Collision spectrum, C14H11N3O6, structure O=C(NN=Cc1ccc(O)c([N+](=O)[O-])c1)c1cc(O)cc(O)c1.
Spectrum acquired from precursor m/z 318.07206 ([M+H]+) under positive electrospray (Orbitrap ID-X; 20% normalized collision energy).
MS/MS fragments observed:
{136.03914 <29%> = C7H6NO2+, 137.02335 <25%> = C7H5O3+, 165.02953 <100%> = C7H5N2O3+, 318.07324 <35%> = C14H12N3O6+}
